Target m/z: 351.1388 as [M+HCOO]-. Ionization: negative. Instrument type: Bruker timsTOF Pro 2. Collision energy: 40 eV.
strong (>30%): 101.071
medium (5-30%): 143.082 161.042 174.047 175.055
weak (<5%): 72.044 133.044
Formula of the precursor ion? C17H23N2O4S-. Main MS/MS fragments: 174.047 C6H10N2O2S-; 161.042 C10H9S-; 143.082 C6H11N2O2-; 101.071 C4H9N2O-. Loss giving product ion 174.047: C11H13O2. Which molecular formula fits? C16H22N2O2S. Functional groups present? amide, thioether, benzene ring. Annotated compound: N-(2-acetamidoethyl)-2-(1,2,3,4-tetrahydronaphthalen-1-ylsulfanyl)acetamide. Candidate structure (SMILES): CC(=O)NCCNC(=O)CSC1CCCc2ccccc21.
